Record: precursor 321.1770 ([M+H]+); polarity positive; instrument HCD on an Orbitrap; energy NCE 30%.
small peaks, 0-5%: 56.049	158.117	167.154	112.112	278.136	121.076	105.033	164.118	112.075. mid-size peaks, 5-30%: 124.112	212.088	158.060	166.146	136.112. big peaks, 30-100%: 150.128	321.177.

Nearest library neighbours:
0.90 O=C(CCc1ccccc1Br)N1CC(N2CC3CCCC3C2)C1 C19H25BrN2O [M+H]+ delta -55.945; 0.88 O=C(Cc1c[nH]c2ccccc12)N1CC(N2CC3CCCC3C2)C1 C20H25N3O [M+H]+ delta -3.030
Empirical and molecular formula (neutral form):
C18H22F2N2O
What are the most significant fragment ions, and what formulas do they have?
212.088 C11H12F2NO+, 150.128 C10H16N+, 124.112 C8H14N+
Structure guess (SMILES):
O=C(Cc1ccc(F)cc1F)N1CC(N2CC3CCCC3C2)C1
